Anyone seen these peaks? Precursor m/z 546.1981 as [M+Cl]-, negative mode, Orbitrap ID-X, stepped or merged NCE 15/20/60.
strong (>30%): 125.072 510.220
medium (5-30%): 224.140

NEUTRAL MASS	511.2287
CANDIDATE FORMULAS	C23H37N5O4S2 (0.0 ppm), C20H38FN5O5S2 (-2.2 ppm), C17H39FN3O11P (-3.8 ppm); 139 CHNOPSFCl formulas within 5 ppm
FORMULA	C23H37N5O4S2
GROUPS	amide; secondary amine; sulfonamide; thioether; benzene ring
NAME	Litronesib
SMILES	CCNCCS(=O)(=O)NCC1(c2ccccc2)SC(NC(=O)C(C)(C)C)=NN1C(=O)C(C)(C)C
